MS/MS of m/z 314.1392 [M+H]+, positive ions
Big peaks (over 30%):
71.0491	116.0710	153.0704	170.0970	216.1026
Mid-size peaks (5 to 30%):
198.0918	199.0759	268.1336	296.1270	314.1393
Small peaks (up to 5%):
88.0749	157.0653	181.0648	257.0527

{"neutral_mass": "313.1314", "candidate_formulas": "C18H19NO4 (+1.6 ppm), C10H23N3O6S (+3.7 ppm), C13H20ClN5O2 (+4.4 ppm); 37 CHNOPSFCl formulas within 10 ppm", "formula": "C18H19NO4", "neutral_losses": "CH2O2 (formic acid (or H2O + CO)) to 268.1336", "smiles": "O=C(O)C(Cc1cccc2ccccc12)NC(=O)C1CCCO1", "instrument": "Bruker timsTOF Pro 2", "collision_energy": "20 eV", "ccs": "166.8"}
